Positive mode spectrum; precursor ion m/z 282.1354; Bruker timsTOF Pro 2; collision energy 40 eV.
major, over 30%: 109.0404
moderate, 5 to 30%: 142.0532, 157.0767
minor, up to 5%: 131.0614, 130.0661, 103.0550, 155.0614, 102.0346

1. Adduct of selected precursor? [M+H]+
2. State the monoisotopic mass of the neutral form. 281.1277
3. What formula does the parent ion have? C15H16N5O+
4. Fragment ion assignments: 157.0767 C10H9N2+; 142.0532 C9H6N2+; 131.0614 C8H7N2+; 130.0661 C9H8N+; 109.0404 C5H5N2O+
5. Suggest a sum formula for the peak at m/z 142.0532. C9H6N2+
6. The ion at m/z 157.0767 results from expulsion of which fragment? C5H7N3O
7. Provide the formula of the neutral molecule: C15H15N5O
8. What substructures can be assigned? amide, aniline nitrogen, nitrile, benzene ring, pyrazole
9. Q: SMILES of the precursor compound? O=C(c1ccn(C)n1)N1CC(Nc2cccc(C#N)c2)C1
10. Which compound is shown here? 3-{[1-(1-methyl-1H-pyrazole-3-carbonyl)azetidin-3-yl]amino}benzonitrile
